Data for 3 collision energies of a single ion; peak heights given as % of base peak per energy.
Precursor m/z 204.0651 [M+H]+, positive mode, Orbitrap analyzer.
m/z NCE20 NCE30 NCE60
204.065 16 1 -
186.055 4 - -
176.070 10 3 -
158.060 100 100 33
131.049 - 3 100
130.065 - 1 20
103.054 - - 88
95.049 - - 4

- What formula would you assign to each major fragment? 158.060 C10H8NO+; 130.065 C9H8N+
- Formula: C11H9NO3
- SMILES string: c1c(CC(=O)O)[nH]c(=O)c2ccccc12
